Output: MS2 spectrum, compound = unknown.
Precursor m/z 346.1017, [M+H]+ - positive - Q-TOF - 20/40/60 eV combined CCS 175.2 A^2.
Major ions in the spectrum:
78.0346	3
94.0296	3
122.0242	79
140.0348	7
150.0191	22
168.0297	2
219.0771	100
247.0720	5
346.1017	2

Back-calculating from [M+H]+, 346.1017 - 1.0073 yields a neutral mass of 345.0944 Da.
83 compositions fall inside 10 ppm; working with C14H14F3N3O4 (+2.3 ppm; RDBE 8).
Interpretation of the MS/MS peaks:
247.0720 C12H11N2O4+, loss of C2H4F3N
150.0191 C7H4NO3+, loss of C7H11F3N2O
Explained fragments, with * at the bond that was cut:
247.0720 *C(=O)C1CCCN1C(=O)c1ccc(C(=O)O)cn1
150.0191 *C(=O)c1ccc(C(=O)O)cn1
The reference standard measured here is 6-{2-[(2,2,2-trifluoroethyl)carbamoyl]pyrrolidine-1-carbonyl}pyridine-3-carboxylic acid, C14H14F3N3O4, O=C(O)c1ccc(C(=O)N2CCCC2C(=O)NCC(F)(F)F)nc1.
